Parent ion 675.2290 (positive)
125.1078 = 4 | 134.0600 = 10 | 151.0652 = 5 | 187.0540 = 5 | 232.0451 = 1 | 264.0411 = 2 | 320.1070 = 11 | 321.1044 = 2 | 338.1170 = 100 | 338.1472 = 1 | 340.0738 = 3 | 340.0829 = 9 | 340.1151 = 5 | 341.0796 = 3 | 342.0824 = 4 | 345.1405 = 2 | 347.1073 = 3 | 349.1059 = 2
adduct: [2M+H]+
formula: C15H19N3O4S
precursor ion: C30H39N6O8S2+
fragments: 338.1170 C15H20N3O4S+; 134.0600 C8H8NO+; 125.1078 C7H13N2+
groups: carboxylic acid, aniline nitrogen, sulfonamide, benzene ring, imidazole
smiles: Cc1c(NS(=O)(=O)c2cn(CC(C)C)cn2)cccc1C(=O)O
name: 2-methyl-3-[1-(2-methylpropyl)-1H-imidazole-4-sulfonamido]benzoic acid
instrument: Bruker timsTOF Pro 2
collision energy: 40 eV
ccs: 244.3
